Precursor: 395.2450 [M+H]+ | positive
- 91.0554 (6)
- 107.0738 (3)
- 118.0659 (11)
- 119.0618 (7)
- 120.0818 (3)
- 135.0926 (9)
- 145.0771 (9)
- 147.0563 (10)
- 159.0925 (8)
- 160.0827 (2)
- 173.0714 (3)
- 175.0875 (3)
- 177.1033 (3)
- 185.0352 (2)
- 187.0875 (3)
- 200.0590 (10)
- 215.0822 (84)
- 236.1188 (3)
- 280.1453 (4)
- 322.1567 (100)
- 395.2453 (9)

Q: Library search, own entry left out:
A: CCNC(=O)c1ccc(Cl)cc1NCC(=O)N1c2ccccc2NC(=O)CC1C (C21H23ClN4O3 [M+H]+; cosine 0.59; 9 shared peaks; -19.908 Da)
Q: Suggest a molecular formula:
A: C23H30N4O2
Q: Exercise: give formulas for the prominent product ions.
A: 322.1567 C19H20N3O2+; 215.0822 C12H11N2O2+; 200.0590 C11H8N2O2+; 159.0925 C10H11N2+; 147.0563 C8H7N2O+; 145.0771 C9H9N2+; 135.0926 C8H11N2+; 118.0659 C8H8N+
Q: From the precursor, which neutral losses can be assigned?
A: C4H11N (diethylamine) to 322.1567
Q: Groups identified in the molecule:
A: amide, lactam, tertiary amine, aniline nitrogen, benzene ring
Q: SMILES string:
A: CCN(CC)Cc1ccccc1NCC(=O)N1c2ccccc2NC(=O)CC1C
Q: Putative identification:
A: 5-[2-({2-[(diethylamino)methyl]phenyl}amino)acetyl]-4-methyl-2,3,4,5-tetrahydro-1H-1,5-benzodiazepin-2-one
Q: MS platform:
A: Bruker timsTOF Pro 2
Q: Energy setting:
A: 20/40/60 eV combined
Q: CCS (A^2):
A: 189.0
